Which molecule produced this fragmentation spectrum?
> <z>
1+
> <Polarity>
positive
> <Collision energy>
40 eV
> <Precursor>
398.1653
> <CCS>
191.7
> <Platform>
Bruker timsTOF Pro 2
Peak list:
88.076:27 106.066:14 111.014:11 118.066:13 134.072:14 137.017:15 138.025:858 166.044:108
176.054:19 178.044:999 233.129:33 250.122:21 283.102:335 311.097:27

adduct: [M+H]+
neutral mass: 397.1572
precursor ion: C20H24N5O2S+
formula: C20H23N5O2S
rdbe: 12
groups: amide, aniline nitrogen, benzene ring, morpholine, pyrazole, thiazole
smiles: Cn1cc(-c2csc(CNc3ccc(CC(=O)N4CCOCC4)cc3)n2)cn1
name: 2-[4-({[4-(1-methyl-1H-pyrazol-4-yl)-1,3-thiazol-2-yl]methyl}amino)phenyl]-1-(morpholin-4-yl)ethan-1-one
